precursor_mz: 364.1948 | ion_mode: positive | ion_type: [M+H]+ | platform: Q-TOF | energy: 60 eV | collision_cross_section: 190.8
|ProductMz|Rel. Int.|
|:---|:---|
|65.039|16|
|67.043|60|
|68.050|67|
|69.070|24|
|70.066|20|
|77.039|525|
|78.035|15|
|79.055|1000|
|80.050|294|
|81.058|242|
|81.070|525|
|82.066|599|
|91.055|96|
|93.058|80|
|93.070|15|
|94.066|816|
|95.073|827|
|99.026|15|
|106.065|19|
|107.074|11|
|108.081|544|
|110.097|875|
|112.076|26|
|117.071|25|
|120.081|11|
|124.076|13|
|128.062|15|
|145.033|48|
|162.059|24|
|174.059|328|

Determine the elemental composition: C20H29NO3S. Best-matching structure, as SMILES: O=S1(=O)CCC(O)(CN2CC3(CCCCC3)C2c2ccccc2)CC1.
